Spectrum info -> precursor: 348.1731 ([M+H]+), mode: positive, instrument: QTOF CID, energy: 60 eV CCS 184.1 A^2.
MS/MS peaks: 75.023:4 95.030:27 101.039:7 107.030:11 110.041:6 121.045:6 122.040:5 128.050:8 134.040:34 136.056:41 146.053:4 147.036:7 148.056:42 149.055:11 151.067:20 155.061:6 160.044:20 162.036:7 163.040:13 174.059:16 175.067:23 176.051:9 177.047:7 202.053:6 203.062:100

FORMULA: C18H22FN3O3
SMILES: c1(C)c(C(=O)N2CC(OC)CC2COC)cnn1-c1ccc(F)cc1
